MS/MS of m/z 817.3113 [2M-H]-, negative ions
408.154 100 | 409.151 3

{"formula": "C20H22F3N3O3", "fragments": "408.154 C20H21F3N3O3-", "instrument": "Bruker timsTOF Pro 2", "collision_energy": "20 eV", "ccs": "277.1"}
